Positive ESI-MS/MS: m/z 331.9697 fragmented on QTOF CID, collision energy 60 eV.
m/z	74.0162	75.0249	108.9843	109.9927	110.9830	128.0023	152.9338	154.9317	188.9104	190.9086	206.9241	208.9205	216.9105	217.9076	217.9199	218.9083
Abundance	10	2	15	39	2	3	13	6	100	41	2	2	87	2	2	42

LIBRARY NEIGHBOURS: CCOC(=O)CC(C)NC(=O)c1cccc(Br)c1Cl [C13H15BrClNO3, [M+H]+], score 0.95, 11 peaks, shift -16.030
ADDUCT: [M+H]+
FORMULA: C12H11BrClNO3
RDBE: 7
SMILES: O=C(NC1(C(=O)O)CCC1)c1cc(Br)ccc1Cl
